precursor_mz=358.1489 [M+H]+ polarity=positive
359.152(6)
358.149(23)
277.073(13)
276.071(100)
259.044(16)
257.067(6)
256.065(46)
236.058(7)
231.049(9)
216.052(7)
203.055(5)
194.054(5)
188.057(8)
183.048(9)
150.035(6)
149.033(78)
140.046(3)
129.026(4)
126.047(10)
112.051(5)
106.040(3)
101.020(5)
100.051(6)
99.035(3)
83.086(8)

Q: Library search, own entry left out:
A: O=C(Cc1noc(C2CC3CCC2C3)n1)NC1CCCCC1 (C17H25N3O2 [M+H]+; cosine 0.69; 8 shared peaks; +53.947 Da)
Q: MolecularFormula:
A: C15H18F3N5O2
Q: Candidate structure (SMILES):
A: C(c1nc(CC(=O)NC2CCCCC2)no1)n1ccc(C(F)(F)F)n1
Q: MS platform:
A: Bruker timsTOF Pro 2
Q: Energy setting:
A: 20/40/60 eV combined
Q: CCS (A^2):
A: 182.5
